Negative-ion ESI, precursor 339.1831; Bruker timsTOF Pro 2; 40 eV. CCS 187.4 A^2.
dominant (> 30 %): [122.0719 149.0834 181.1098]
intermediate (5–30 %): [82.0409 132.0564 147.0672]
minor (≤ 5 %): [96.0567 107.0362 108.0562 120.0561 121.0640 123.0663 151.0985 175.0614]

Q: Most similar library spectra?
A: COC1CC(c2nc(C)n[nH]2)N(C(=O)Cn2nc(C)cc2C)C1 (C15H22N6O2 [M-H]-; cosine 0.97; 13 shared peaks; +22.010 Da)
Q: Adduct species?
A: [M-H]-
Q: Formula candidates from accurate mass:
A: C11H26ClFN8O (+0.5 ppm), C19H24N4O2 (+1.3 ppm), C15H29FO7 (+1.9 ppm), C16H28N4O2S (-8.6 ppm); 38 CHNOPSFCl formulas within 10 ppm
Q: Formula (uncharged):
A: C19H24N4O2
Q: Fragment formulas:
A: 181.1098 C8H13N4O-, 149.0834 C7H9N4-, 122.0719 C6H8N3-
Q: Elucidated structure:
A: COC1CC(c2nc(C)n[nH]2)N(C(=O)CCC=Cc2ccccc2)C1
